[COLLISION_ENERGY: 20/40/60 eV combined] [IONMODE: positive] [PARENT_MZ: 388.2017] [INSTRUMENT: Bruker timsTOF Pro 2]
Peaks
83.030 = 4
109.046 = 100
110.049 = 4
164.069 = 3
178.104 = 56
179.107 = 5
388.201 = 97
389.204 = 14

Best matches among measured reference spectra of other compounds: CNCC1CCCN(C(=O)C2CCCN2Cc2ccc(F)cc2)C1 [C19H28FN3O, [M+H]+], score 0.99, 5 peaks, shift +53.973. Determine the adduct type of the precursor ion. [M+H]+. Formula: C19H25F4N3O. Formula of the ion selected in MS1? C19H26F4N3O+. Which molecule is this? 1-[(4-fluorophenyl)methyl]-N-[1-(2,2,2-trifluoroethyl)piperidin-4-yl]pyrrolidine-2-carboxamide. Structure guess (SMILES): O=C(NC1CCN(CC(F)(F)F)CC1)C1CCCN1Cc1ccc(F)cc1.
